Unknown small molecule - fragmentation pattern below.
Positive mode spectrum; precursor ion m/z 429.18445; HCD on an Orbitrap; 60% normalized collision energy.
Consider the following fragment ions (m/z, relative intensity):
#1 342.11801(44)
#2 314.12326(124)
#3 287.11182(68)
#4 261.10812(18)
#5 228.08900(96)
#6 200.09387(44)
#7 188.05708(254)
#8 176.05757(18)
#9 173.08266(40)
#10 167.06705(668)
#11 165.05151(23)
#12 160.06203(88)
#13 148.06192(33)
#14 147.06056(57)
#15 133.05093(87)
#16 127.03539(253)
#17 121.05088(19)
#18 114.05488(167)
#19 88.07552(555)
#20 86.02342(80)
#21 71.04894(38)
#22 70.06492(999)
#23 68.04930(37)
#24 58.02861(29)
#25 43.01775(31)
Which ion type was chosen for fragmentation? [M+H]+. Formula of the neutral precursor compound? C21H22F2N6O2. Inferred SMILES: O=C(Nc1cnn2ccc(N3CCCC3c3cc(F)ccc3F)nc12)N1CCC(O)C1. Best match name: Larotrectinib.
